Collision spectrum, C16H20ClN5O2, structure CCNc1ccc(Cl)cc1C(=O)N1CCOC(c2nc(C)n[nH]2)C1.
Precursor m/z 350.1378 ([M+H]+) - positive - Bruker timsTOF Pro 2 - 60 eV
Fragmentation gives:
mz,intensity,formula
164.0269,999,C9H7ClN+
128.0502,91,C9H6N+
129.0579,65,C9H7N+
140.0271,62,C7H7ClN+
119.0732,26,C8H9N+
101.0397,23,C8H5+
CCS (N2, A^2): 177.1
